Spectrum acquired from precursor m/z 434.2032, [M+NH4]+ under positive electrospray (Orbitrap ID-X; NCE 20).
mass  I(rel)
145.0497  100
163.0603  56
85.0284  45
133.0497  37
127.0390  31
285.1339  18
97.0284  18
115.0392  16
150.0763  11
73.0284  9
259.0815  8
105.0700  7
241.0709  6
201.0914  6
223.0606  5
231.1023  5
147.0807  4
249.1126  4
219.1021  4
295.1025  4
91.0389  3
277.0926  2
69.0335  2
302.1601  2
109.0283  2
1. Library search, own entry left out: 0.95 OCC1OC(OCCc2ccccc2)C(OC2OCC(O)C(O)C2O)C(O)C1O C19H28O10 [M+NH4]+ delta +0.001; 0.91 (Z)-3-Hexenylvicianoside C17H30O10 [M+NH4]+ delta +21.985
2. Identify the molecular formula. C19H28O10
3. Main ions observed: 163.0603 C6H11O5+, 145.0497 C6H9O4+, 85.0284 C4H5O2+
4. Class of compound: Organooxygen compounds / Carbohydrates and carbohydrate conjugates
5. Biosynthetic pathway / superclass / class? Shikimates and Phenylpropanoids; Phenylethanoids (C6-C2)
6. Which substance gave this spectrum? 2-Phenylethyl beta-primeveroside
7. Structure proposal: OC1COC(OCC2OC(OCCc3ccccc3)C(O)C(O)C2O)C(O)C1O
